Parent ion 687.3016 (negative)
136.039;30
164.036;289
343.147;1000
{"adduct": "[2M-H]-", "formula": "C19H21FN2O3", "fragments": "164.036 C8H6NO3-", "groups": "amide, benzene ring, pyridine, pyrrolidine, aryl fluoride", "smiles": "C(c1ccc(F)cc1)C1CCN(C(=O)Cn2c(C)cc(O)cc2=O)C1", "instrument": "Bruker timsTOF Pro 2", "collision_energy": "stepped 20/40/60 eV", "ccs": "250.6"}
